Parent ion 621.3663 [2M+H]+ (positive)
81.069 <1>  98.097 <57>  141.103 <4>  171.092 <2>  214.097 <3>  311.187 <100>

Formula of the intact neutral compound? C18H22N4O
Substructure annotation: urea, benzene ring, piperidine, pyrrolidine, pyrazole
SMILES: CC(NC(=O)N1CC2CCC1C2)c1cccc(-n2cccn2)c1
MS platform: Bruker timsTOF Pro 2
Which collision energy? 40 eV
Collision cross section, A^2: 240.7
